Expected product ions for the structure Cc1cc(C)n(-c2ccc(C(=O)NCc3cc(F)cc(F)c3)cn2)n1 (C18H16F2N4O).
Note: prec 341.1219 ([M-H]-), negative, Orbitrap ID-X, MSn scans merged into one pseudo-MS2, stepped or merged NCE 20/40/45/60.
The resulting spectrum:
         m/e       height          ion
--------------------------------------
      41.998          168         CNO-
      65.014          266
      93.015          152       C6H2F-
      95.061          999      C5H7N2-
     168.026          419    C8H4F2NO-
     172.088          552    C10H10N3-
     218.039          159
     341.122          671 C18H15F2N4O-
